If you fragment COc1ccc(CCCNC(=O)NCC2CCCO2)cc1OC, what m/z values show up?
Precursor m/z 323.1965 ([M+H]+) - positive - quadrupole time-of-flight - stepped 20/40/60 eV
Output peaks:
(102.0925, 100) "C5H12NO+",(85.0661, 33) "C5H9O+",(323.1987, 13) "C17H27N2O4+",(151.0765, 12) "C9H11O2+",(196.1340, 9) "C11H18NO2+",(84.0819, 4) "C5H10N+",(179.1077, 4) "C11H15O2+"
